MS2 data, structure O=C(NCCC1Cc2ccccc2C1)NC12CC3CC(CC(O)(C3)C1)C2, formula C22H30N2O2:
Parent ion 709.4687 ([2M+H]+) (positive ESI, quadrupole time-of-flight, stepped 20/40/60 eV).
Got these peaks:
145.102(3) C11H13+,
151.112(3) C10H15O+,
205.134(14) C12H17N2O+,
355.239(100) C22H31N2O2+
